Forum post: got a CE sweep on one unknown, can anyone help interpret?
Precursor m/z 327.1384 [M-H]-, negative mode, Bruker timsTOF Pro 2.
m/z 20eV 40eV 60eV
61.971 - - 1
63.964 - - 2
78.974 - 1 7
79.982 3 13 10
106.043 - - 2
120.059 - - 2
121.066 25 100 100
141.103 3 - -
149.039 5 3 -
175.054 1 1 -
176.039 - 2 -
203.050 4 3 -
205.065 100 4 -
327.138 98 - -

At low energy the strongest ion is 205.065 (C7H13N2O3S-), but at high energy 121.066 (C8H9O-) outgrows it.
Question: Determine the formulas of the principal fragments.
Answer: 205.065 C7H13N2O3S-, 121.066 C8H9O-, 79.982 H2NO2S-
Question: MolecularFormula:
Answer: C15H24N2O4S
Question: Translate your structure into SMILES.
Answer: Cc1ccc(C)c(OCC(O)CN2CCC(S(N)(=O)=O)C2)c1
